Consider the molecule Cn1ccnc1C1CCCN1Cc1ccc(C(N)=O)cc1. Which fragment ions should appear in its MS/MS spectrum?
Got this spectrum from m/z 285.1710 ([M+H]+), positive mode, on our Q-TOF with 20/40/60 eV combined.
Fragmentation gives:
intense (>30%): m/z 106.0656 [C7H8N+] 134.0605 [C8H8NO+] 203.1187 [C12H15N2O+]
moderate (5-30%): m/z 83.0609 [C4H7N2+]
faint (<5%): m/z 77.0393 [C6H5+] 79.0548 [C6H7+] 285.1713 [C16H21N4O+]
CCS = 162.0
